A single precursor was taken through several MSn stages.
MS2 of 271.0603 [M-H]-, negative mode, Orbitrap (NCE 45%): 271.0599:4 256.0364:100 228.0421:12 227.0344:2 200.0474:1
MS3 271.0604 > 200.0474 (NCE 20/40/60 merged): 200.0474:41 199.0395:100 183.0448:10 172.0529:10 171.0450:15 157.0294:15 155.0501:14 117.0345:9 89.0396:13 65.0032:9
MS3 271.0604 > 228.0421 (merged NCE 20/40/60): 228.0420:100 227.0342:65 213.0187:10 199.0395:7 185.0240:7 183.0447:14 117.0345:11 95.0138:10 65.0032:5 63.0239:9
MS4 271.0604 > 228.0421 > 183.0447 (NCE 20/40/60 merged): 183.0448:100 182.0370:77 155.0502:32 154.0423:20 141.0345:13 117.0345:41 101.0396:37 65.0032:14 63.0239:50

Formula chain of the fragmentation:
C15H11O5- -(C3H3O2)-> C12H8O3-
C15H11O5- -(C2H3O)-> C13H8O4- -(CHO2)-> C12H7O2-
formula: C15H12O5
class: Organoheterocyclic compounds > Benzopyrans > 1-benzopyrans
smiles: COc1cc(O)c2c(=O)c3c(C)cc(O)cc3oc2c1
name: Griseoxanthone C
